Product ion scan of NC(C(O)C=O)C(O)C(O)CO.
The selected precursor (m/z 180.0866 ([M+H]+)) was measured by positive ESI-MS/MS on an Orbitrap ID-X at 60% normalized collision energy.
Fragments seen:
42.0337 180 C2H4N+
44.0493 999 C2H6N+
56.0493 438 C3H6N+
60.0441 680 C2H6NO+
69.0332 237 C4H5O+
70.0649 152 C4H8N+
72.0441 677 C3H6NO+
84.0441 200 C4H6NO+
